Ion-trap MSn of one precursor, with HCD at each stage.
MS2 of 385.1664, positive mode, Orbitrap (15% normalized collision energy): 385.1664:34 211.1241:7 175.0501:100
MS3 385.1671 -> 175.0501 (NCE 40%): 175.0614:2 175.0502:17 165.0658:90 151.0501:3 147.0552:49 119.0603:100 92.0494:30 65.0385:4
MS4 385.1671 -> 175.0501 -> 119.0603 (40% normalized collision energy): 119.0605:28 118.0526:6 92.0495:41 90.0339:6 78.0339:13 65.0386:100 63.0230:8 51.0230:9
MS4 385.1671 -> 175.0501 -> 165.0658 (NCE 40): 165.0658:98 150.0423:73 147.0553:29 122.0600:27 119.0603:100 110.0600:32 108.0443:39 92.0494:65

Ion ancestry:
C20H22FN4O3+ -(C11H15FN2O)-> C9H7N2O2+ -(C2O2)-> C7H7N2+
1. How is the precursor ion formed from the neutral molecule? [M+H]+
2. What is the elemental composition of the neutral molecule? C20H21FN4O3
3. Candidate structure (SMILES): COc1cc(F)ccc1N1CCN(C(=O)c2ccc3[nH]c(=O)n(C)c3c2)CC1
